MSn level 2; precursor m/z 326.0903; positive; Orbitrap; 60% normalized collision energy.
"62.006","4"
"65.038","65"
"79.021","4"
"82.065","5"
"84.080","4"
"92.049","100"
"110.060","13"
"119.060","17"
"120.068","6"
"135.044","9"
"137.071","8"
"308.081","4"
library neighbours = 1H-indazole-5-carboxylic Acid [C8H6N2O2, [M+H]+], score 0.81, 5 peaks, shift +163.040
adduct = [M+H]+
candidate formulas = C13H8FN9O (-1.7 ppm), C11H20Cl2F3NO2 (+2.2 ppm), C15H11F4N3O (-2.5 ppm), C15H12ClN7 (-3.8 ppm); 34 CHNOPSFCl formulas within 5 ppm
formula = C15H11F4N3O
precursor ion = C15H12F4N3O+
neutral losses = H2O (water) to 308.081
rdbe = 10
smiles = c1nc(C(=O)Nc2ccc(F)c(C(F)(F)F)c2)cc(C2CC2)n1
